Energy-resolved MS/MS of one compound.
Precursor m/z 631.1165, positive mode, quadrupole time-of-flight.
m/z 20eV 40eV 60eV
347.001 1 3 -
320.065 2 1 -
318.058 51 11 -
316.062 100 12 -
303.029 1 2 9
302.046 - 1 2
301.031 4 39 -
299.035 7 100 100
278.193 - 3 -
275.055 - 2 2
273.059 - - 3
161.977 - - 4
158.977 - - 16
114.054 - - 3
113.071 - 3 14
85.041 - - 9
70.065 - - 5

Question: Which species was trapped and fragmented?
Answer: [2M+H]+
Question: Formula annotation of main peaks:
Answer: 299.035 C13H13Cl2N2O2+; 158.977 C7H5Cl2+; 113.071 C5H9N2O+
Question: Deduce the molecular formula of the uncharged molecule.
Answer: C13H15Cl2N3O2
Question: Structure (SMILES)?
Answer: NC(=O)N1CCC(NC(=O)Cc2cccc(Cl)c2Cl)C1
Question: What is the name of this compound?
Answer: 3-[2-(2,3-dichlorophenyl)acetamido]pyrrolidine-1-carboxamide
